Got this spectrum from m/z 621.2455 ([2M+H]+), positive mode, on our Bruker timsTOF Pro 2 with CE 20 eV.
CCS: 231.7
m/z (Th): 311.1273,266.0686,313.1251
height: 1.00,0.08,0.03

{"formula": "C14H19ClN4O2", "fragments": "311.1273 C14H20ClN4O2+"}
